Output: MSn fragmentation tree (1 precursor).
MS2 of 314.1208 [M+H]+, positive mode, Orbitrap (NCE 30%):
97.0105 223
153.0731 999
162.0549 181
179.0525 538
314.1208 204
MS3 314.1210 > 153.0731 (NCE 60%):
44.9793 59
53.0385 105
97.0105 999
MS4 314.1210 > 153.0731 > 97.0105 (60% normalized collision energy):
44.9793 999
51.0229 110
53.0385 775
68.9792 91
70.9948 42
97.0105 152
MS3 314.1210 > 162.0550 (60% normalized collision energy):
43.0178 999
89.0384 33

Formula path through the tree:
C18H20NO2S+ -(C9H7NO2)-> C9H13S+ -(C4H8)-> C5H5S+
C18H20NO2S+ -(C9H12S)-> C9H8NO2+
FORMULA	C18H19NO2S
SMILES	CC(=O)c1cccc(NC(=O)c2csc3c2CCC(C)C3)c1
